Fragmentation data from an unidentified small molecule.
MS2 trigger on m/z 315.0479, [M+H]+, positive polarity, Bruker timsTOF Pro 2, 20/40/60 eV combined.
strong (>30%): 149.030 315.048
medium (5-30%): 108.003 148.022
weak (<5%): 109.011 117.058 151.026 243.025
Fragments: 243.025 C9H11N2O2S2+; 149.030 C8H7NS+; 148.022 C8H6NS+
Formula: C12H14N2O4S2
Rdbe: 7
Groups: carboxylic acid, sulfonamide, benzene ring, thiazole
Smiles: c12ccc(S(=O)(=O)N(C)C(C)C(=O)O)cc1sc(C)n2
Name: 2-(N-methyl-2-methyl-1,3-benzothiazole-6-sulfonamido)propanoic acid
